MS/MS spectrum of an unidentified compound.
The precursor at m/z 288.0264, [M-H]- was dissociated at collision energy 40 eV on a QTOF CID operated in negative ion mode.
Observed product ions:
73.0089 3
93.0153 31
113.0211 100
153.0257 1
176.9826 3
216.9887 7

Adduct [M-H]- -> M = 288.0264 + 1.0073 = 289.0337 Da
50 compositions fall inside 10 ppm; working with C10H9F2N3O3S (+1.4 ppm; RDBE 7).
Taking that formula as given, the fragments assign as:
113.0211 C6H3F2-, loss of C4H5N3O3S
73.0089 C6H-, loss of C4H7F2N3O3S
Which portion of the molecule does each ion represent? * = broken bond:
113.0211 *c1cc(F)ccc1F
Record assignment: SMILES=CCc1nc(NS(=O)(=O)c2cc(F)ccc2F)no1; formula=C10H9F2N3O3S
